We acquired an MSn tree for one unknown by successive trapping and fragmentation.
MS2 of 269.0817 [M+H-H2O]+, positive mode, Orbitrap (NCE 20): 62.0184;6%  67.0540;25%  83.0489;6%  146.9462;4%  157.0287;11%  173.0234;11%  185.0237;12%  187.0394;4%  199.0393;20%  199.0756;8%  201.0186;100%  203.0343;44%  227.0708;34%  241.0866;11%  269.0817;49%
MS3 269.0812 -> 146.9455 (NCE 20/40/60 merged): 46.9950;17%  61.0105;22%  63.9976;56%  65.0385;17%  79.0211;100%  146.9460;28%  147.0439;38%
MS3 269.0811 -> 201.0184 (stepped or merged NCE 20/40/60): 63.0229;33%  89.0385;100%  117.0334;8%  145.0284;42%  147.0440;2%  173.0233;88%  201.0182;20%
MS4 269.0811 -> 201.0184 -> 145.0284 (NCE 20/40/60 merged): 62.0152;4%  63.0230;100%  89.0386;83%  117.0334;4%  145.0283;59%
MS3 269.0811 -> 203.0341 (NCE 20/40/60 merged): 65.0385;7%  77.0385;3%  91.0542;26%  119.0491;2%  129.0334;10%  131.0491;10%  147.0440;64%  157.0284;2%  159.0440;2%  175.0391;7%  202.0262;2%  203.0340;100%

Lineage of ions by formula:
C16H13O4+ -(C5H8)-> C11H5O4+ -(C2O2)-> C9H5O2+
C16H13O4+ -(C5H6)-> C11H7O4+
FORMULA: C16H14O5
SMILES: CC1(C)OC1COc1c2occc2cc2ccc(=O)oc12
NAME: Heraclenin
